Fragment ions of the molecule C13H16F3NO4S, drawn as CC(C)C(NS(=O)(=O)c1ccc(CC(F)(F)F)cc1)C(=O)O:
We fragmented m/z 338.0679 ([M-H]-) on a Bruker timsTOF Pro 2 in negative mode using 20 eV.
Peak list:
159.042 40 C8H6F3-
223.005 852 C8H6F3O2S-
238.016 380 C8H7F3NO2S-
318.063 254 C13H14F2NO4S-
338.068 999 C13H15F3NO4S-
CCS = 172.9
